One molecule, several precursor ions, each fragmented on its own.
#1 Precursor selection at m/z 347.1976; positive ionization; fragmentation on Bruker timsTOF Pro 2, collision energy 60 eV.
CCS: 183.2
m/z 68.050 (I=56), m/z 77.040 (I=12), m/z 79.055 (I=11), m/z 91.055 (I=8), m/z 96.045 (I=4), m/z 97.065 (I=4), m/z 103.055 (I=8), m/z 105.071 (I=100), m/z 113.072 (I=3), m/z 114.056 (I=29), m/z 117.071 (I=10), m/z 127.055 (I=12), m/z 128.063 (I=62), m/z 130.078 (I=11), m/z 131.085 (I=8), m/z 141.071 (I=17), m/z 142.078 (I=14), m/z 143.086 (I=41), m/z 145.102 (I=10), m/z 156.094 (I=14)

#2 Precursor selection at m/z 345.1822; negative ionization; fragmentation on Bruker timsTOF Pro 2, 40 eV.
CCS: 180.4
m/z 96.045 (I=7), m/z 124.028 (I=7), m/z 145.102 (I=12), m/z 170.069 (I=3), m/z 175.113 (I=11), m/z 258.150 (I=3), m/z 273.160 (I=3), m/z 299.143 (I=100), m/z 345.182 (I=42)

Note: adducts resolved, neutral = 346.1903 from 347.1976 as [M+H]+; 346.1895 from 345.1822 as [M-H]-.
Formula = C19H26N2O4
Fragments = from the [M+H]+ precursor, 143.086 C11H11+; 128.063 C10H8+; 114.056 C5H8NO2+; 105.071 C8H9+; 68.050 C4H6N+
Smiles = Cc1ccccc1C1(CNC(=O)C2CCC(C(=O)O)N2)CCOCC1
